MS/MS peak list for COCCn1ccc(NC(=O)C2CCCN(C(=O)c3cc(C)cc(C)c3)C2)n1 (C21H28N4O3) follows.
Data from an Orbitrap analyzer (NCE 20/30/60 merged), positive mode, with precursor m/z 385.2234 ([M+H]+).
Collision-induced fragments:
|| mass || Abund || ion ||
|| 79.0539 || 4 || C6H7+ ||
|| 103.0538 || 2 || C8H7+ ||
|| 105.0695 || 21 || C8H9+ ||
|| 123.0800 || 21 ||  ||
|| 133.0644 || 100 || C9H9O+ ||
|| 164.0315 || 3 ||  ||
|| 216.1384 || 10 || C14H18NO+ ||
|| 235.1553 || 3 || C12H19N4O+ ||
|| 244.1332 || 70 || C15H18NO2+ ||
|| 385.2234 || 24 || C21H29N4O3+ ||
